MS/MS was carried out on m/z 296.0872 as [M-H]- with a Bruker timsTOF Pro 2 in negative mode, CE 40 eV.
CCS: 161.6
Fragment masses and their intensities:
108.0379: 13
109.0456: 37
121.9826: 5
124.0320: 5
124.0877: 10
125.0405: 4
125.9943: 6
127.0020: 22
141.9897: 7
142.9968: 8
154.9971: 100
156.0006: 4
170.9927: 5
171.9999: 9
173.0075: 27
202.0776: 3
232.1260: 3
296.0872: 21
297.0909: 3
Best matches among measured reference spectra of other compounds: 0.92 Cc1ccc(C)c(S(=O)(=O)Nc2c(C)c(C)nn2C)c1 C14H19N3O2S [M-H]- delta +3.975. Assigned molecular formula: C13H16FN3O2S. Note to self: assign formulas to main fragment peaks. 173.0075 C7H6FO2S-; 154.9971 C7H4FOS-; 127.0020 C6H4FS-; 109.0456 C7H6F-; 108.0379 C7H5F-. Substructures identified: sulfonamide; benzene ring; pyrazole; aryl fluoride. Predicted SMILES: c1(C)c(C)nn(C)c1NS(=O)(=O)c1ccc(F)cc1C.
